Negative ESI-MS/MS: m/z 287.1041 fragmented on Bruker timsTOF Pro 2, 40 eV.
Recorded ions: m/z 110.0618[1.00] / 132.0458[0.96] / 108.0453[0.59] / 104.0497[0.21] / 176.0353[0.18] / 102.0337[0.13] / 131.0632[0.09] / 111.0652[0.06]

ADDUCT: [M-H]-
FORMULA: C15H16N2O4
SMILES: N#CC1(C(=O)NCc2cccc(C(=O)O)c2)CCOCC1
